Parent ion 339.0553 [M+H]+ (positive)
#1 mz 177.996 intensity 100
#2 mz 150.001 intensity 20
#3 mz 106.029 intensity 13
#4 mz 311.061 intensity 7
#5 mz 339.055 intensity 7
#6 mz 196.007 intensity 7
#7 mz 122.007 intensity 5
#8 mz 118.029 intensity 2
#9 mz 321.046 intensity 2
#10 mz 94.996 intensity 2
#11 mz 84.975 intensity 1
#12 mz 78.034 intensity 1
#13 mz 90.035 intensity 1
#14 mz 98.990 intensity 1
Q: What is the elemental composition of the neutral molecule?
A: C16H10N4O3S
Q: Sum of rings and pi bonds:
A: 14
Q: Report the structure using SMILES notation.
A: n1ncoc1-c1cccc(NC(=O)c2csc(-c3ccoc3)n2)c1
Q: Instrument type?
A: Bruker timsTOF Pro 2
Q: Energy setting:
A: stepped 20/40/60 eV
Q: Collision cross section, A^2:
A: 183.3
